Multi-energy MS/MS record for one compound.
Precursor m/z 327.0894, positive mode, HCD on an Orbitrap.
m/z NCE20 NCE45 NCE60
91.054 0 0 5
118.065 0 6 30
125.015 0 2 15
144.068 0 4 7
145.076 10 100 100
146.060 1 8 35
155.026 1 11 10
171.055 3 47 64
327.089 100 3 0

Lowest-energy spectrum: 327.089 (C18H16ClN2O2+) on top. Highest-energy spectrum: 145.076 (C9H9N2+) on top.
Adduct: [M+H]+
Formula: C18H15ClN2O2
Smiles: COc1ccc(Cl)cc1CC(=O)Nc1cncc2ccccc12
Name: 2-(5-chloro-2-methoxyphenyl)-N-(isoquinolin-4-yl)acetamide
